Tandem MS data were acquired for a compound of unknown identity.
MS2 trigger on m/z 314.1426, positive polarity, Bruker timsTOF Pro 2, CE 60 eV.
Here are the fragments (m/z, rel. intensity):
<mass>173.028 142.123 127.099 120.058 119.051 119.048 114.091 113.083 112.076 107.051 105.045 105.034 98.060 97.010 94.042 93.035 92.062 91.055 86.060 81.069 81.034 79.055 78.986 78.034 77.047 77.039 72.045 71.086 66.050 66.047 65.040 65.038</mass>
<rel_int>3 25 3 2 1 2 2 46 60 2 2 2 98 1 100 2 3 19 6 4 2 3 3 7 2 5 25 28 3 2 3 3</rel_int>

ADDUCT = [M+H]+
FORMULA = C15H23NO4S
SMILES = CCC(C)(C)C(=O)NCCOc1ccc(S(C)(=O)=O)cc1
NAME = N-[2-(4-methanesulfonylphenoxy)ethyl]-2,2-dimethylbutanamide
